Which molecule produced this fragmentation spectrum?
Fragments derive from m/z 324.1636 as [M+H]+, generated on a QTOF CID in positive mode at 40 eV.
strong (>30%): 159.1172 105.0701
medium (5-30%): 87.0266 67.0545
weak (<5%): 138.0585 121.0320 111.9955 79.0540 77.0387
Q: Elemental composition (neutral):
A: C17H25NO3S
Q: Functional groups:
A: amide, benzene ring
Q: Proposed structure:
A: Cc1cccc(C2(C(=O)NCCCS(C)(=O)=O)CCCC2)c1
Q: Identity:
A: N-(3-methanesulfonylpropyl)-1-(3-methylphenyl)cyclopentane-1-carboxamide
